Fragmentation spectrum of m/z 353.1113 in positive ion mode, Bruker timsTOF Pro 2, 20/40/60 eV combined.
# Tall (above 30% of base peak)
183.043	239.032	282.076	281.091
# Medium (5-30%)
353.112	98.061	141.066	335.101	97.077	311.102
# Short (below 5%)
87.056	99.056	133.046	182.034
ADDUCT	[M+H]+
CANDIDATE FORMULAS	C17H15F3N2O3 (+1.6 ppm), C17H18F2N2O2S (-4.8 ppm), C12H21F5N2S2 (-7.4 ppm), C23H13FN2O (+8.0 ppm), C8H19ClF2N6O5 (-9.5 ppm); 107 CHNOPSFCl formulas within 10 ppm
FORMULA	C17H15F3N2O3
FRAGMENTS	282.076 C14H11F3NO2+; 239.032 C12H6F3O2+; 183.043 C10H6F3+
GROUPS	amide, lactam, benzene ring, furan, trifluoromethyl
SMILES	O=C1CCN(C(=O)c2ccc(-c3cccc(C(F)(F)F)c3)o2)CCN1
